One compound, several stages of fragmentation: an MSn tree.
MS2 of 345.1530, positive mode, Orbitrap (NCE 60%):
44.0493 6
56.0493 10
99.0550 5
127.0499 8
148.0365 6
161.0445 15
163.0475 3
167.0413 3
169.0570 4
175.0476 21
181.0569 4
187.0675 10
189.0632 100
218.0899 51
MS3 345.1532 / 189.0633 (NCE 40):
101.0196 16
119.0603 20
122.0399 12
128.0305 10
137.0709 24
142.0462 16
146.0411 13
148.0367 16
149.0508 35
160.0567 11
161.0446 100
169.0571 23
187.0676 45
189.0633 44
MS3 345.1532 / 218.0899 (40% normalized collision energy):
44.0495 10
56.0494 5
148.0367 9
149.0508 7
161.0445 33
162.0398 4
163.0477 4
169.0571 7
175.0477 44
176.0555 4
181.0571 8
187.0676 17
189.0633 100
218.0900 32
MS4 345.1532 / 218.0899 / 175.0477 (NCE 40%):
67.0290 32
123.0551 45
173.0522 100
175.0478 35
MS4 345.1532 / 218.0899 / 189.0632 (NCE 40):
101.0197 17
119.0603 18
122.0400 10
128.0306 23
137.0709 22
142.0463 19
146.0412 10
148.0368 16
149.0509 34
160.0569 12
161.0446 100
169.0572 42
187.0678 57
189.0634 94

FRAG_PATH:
C15H20F3N4O2+, minus C7H12N2O2 gives C8H8F3N2+
C15H20F3N4O2+, minus C6H9NO2 gives C9H11F3N3+, minus C2H5N gives C7H6F3N2+
C15H20F3N4O2+, minus C6H9NO2 gives C9H11F3N3+, minus CH3N gives C8H8F3N2+
Note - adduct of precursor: [M+H]+. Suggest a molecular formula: C15H19F3N4O2. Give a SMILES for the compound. CC(C)CNC(=O)N1CCN(c2ccnc(C(F)(F)F)c2)C(=O)C1. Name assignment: N-(2-Methylpropyl)-3-oxo-4-[2-(trifluoromethyl)pyridin-4-yl]piperazine-1-carboxamide.
